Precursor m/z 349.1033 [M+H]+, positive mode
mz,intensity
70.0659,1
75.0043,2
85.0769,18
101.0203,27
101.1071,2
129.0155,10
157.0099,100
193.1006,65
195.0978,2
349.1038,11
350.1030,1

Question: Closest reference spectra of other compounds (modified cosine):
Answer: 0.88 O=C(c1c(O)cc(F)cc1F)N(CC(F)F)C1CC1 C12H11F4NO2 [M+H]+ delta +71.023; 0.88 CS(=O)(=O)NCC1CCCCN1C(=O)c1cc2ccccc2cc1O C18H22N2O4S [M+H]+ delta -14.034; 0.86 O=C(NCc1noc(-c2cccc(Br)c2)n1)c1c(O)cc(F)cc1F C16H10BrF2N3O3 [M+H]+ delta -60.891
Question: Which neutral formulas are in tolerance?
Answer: C14H18F2N2O4S (+1.4 ppm), C10H17FN8OS2 (+2.7 ppm), C10H14F2N8O2S (+9.1 ppm); 107 CHNOPSFCl formulas within 10 ppm
Question: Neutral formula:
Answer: C14H18F2N2O4S
Question: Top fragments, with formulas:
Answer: 193.1006 C7H17N2O2S+; 157.0099 C7H3F2O2+; 129.0155 C6H3F2O+; 101.0203 C5H3F2+
Question: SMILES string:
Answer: CCS(=O)(=O)N1CCN(C(=O)c2cc(F)cc(F)c2O)C(C)C1
Question: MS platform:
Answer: Bruker timsTOF Pro 2
Question: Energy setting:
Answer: stepped 20/40/60 eV
Question: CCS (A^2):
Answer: 169.5
